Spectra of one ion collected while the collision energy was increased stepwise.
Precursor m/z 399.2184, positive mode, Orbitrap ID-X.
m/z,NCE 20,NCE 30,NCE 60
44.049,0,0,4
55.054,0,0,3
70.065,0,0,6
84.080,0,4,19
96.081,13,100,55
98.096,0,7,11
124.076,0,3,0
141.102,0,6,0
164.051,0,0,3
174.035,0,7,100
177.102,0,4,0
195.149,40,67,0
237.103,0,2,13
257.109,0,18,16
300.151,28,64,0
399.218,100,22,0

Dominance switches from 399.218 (C22H28FN4O2+) to 174.035 (C10H5FNO+) across the collision energy range.
{"adduct": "[M+H]+", "fragments": "300.151 C17H19FN3O+; 257.109 C15H14FN2O+; 237.103 C15H13N2O+; 195.149 C11H19N2O+; 174.035 C10H5FNO+; 98.096 C6H12N+; 96.081 C6H10N+; 84.080 C5H10N+", "formula": "C22H27FN4O2", "smiles": "CN(C(=O)c1cc2cccnc2cc1F)C1CCN(CC(=O)N2CCCC2)CC1", "name": "7-fluoro-N-methyl-N-{1-[2-oxo-2-(pyrrolidin-1-yl)ethyl]piperidin-4-yl}quinoline-6-carboxamide"}
